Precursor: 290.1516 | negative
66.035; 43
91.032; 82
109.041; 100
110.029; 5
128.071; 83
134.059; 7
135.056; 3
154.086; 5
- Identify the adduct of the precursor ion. [M-H]-
- Neutral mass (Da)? 291.1583
- Determine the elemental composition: C15H21N3O3
- What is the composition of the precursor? C15H20N3O3-
- How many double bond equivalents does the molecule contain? 7
- Key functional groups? carboxylic acid; amide; tertiary amine
- Best-matching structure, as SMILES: c1c[nH]c(C(=O)NC2CC(N(CC(=O)O)CC3CC3)C2)c1
- Instrument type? Bruker timsTOF Pro 2
- Collision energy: 60 eV
- CCS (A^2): 169.2
